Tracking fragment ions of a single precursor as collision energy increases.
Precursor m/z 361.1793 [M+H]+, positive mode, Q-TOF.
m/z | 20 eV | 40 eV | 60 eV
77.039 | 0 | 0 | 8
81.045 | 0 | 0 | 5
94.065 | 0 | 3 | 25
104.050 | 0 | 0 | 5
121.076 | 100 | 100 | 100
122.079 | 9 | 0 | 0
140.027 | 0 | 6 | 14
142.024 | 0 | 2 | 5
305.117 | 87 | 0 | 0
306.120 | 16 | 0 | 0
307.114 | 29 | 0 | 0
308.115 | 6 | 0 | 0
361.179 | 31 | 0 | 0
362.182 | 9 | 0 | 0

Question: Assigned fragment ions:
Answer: 305.117 C15H18ClN4O+; 140.027 C7H7ClN+; 121.076 C7H9N2+; 94.065 C6H8N+
Question: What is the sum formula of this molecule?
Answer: C19H25ClN4O
Question: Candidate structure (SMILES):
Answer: c1ccc(NCC(=O)NC2CCCc3c2cnn3C(C)(C)C)c(Cl)c1
